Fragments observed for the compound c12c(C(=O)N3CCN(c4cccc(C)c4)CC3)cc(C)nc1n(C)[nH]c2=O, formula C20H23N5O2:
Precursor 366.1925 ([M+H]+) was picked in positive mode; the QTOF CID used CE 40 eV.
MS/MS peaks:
+ (0-5%): 215.0926 [C11H11N4O+], 192.0749 [C9H10N3O2+], 106.0530, 120.0805 [C8H10N+], 348.1829 [C20H22N5O+], 146.0970 [C10H12N+]
++ (5-30%): 259.1188 [C13H15N4O2+], 134.0718 [C7H8N3+], 323.1502 [C18H19N4O2+], 174.1153 [C11H14N2+], 134.0963 [C9H12N+], 107.0603, 175.1229 [C11H15N2+], 366.1922 [C20H24N5O2+], 177.1387 [C11H17N2+]
+++ (30-100%): 190.0612 [C9H8N3O2+], 162.0666 [C8H8N3O+], 233.1034 [C11H13N4O2+], 189.0774 [C9H9N4O+]
CCS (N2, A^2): 189.4
